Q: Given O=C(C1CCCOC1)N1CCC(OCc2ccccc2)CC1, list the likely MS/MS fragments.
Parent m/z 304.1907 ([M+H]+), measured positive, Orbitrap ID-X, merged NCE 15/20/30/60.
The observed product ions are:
[43.018,3%] C2H3O+; [55.054,4%] C4H7+; [56.049,5%] C3H6N+; [57.070,4%] C4H9+; [65.038,4%] C5H5+; [67.054,8%] C5H7+; [84.080,13%] C5H10N+; [85.064,3%] C5H9O+; [91.054,100%] C7H7+; [100.075,5%] C5H10NO+; [128.070,14%] C6H10NO2+; [192.138,8%] C12H18NO+; [196.133,3%] C11H18NO2+; [212.128,4%] C11H18NO3+; [304.191,85%] C18H26NO3+
